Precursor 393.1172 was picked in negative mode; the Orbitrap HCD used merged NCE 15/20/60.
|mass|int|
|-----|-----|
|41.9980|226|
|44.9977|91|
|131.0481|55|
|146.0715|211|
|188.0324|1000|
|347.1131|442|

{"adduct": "[M+HCOO]-", "formula": "C17H15F3N4O", "smiles": "Cn1c(CCNC(=O)c2ccc(C(F)(F)F)cc2)nc2cccnc21", "name": "N-(2-{3-METHYL-3H-IMIDAZO[4,5-B]PYRIDIN-2-YL}ETHYL)-4-(TRIFLUOROMETHYL)BENZAMIDE"}
